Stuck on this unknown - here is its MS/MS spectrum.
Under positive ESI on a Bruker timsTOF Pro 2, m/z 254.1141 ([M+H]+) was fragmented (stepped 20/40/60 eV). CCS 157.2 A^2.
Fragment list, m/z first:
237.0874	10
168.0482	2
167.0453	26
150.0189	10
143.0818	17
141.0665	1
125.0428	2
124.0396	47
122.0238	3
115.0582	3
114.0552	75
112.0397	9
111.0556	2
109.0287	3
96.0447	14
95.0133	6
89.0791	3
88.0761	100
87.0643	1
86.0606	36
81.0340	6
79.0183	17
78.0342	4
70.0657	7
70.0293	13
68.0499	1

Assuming [M+H]+, what neutral mass results? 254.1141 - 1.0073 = 253.1068 Da.
15 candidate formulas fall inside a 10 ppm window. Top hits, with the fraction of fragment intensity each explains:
C11H15N3O4 +2.2 ppm, 94%
C8H16FN3O5 -2.3 ppm, 57%
C9H20NO5P -4.3 ppm, 60%
C6H16ClN7O2 +5.6 ppm, 57%
C10H18F2NO2P +9.9 ppm, 65%
m/z 167.0453: C7H7N2O3+ (C11H15N3O4); unassigned (C10H18F2NO2P).
Going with C11H15N3O4 here - most fragments fit it, +2.2 ppm off, RDBE 6.
Main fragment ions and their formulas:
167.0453 C7H7N2O3+, loss of morpholine (C4H9NO)
124.0396 C6H6NO2+, loss of C5H10N2O2
114.0552 C5H8NO2+, loss of C6H8N2O2
88.0761 C4H10NO+, loss of C7H6N2O3
86.0606 C4H8NO+, loss of C7H8N2O3
Everything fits NC(=O)c1ccc(CNC(=O)N2CCOCC2)o1, a C11H15N3O4 molecule.
